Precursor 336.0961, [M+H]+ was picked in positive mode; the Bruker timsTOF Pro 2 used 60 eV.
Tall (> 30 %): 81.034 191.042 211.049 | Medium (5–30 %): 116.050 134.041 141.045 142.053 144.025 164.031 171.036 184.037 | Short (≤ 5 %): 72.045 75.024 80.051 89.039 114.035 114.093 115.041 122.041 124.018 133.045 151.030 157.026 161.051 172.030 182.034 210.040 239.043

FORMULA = C16H12F3N3O2
SMILES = O=C(NCc1ccoc1)c1cccc(-n2nccc2C(F)(F)F)c1
